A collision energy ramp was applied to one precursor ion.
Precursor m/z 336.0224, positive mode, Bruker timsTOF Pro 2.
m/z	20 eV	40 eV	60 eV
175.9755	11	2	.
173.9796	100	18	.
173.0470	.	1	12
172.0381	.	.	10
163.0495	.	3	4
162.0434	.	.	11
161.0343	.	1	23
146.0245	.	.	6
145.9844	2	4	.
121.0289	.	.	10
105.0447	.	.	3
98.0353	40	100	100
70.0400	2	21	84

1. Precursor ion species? [M+H]+
2. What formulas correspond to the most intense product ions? 172.0381 C10H6NO2+; 161.0343 C8H5N2O2+; 121.0289 C7H5O2+
3. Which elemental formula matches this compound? C12H9N5O3S2
4. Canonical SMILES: Nc1nnc(SCc2nc(-c3ccc4c(c3)OCO4)no2)s1
5. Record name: 5-({[3-(1,3-dioxaindan-5-yl)-1,2,4-oxadiazol-5-yl]methyl}sulfanyl)-1,3,4-thiadiazol-2-amine
